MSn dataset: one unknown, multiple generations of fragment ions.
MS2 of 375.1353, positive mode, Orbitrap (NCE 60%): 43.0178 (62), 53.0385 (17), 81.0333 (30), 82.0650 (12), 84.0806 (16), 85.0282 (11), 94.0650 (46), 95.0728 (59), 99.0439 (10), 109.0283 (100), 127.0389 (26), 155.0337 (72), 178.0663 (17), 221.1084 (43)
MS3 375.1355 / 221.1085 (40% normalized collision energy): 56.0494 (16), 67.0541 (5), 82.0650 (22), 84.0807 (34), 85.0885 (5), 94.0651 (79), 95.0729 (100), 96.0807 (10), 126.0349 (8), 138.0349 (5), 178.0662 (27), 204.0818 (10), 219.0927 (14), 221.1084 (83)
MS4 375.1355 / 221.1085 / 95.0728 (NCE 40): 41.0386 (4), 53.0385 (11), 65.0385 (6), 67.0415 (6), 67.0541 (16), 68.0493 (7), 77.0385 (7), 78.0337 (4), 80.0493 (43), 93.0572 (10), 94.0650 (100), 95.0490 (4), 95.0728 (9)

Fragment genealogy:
C19H20FN2O5+, minus C7H6O4 gives C12H14FN2O+, minus C6H5FNO gives C6H9N+
ADDUCT: [M+H]+
FORMULA: C19H19FN2O5
SMILES: O=c1cc(CO)oc(CN2CCC(c3noc4cc(F)ccc34)CC2)c1O
